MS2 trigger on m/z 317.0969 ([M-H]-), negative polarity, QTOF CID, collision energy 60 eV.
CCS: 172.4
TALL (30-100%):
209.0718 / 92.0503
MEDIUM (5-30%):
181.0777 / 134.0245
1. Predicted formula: C16H18N2O3S
2. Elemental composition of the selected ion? C16H17N2O3S-
3. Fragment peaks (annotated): 209.0718 C13H9N2O-; 181.0777 C12H9N2-; 92.0503 C6H6N-
4. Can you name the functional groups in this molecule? amide, sulfone, benzene ring, pyridine
5. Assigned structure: Cc1ccc(C(=O)Nc2ccccc2S(=O)(=O)C(C)C)cn1
